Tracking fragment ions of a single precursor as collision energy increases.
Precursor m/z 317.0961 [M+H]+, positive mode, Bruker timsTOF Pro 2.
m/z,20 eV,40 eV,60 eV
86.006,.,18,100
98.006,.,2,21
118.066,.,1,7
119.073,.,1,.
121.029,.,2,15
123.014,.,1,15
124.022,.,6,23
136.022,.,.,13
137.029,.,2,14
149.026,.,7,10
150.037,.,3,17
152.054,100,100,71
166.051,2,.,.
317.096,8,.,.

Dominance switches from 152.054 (C8H10NS+) to 86.006 (C3H4NS+) across the collision energy range.
FRAGMENTS	152.054 C8H10NS+, 150.037 C8H8NS+, 137.029 C7H7NS+, 136.022 C7H6NS+, 124.022 C6H6NS+, 123.014 C6H5NS+, 121.029 C7H5O2+, 98.006 C4H4NS+
FORMULA	C16H16N2O3S
NAME	3-{[1-(1,3-thiazol-2-yl)cyclopentyl]carbamoyl}benzoic acid
SMILES	O=C(O)c1cccc(C(=O)NC2(c3nccs3)CCCC2)c1
